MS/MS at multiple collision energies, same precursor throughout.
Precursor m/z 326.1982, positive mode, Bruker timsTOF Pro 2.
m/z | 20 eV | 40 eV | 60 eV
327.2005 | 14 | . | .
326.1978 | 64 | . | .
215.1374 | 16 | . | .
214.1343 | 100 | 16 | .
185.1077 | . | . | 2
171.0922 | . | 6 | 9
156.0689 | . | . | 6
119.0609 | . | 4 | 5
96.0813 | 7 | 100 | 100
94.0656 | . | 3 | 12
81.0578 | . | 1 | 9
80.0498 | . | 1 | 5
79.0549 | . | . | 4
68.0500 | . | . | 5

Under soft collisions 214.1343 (C13H16N3+) leads; under hard collisions 96.0813 (C6H10N+) leads.
{"adduct": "[M+H]+", "fragments": "214.1343 C13H16N3+, 96.0813 C6H10N+, 94.0656 C6H8N+", "formula": "C18H23N5O", "smiles": "CCCc1noc(CN2CCC(c3nc4ccccc4[nH]3)CC2)n1"}
